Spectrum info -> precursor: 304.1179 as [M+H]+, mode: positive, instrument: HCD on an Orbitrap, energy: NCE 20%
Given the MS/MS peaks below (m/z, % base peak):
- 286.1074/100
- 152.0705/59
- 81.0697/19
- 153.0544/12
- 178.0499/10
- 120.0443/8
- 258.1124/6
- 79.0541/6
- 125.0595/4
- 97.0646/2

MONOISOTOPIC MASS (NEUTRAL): 303.1107. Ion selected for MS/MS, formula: C16H18NO5+. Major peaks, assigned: 286.1074 C16H16NO4+; 152.0705 C8H10NO2+; 81.0697 C6H9+. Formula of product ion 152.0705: C8H10NO2+. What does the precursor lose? H2O (water) to 286.1074. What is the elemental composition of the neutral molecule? C16H17NO5. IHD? 9. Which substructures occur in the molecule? carboxylic acid, ester, amide, methoxy, benzene ring. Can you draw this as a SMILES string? COC(=O)c1ccc(NC(=O)C2CC=CCC2C(=O)O)cc1.
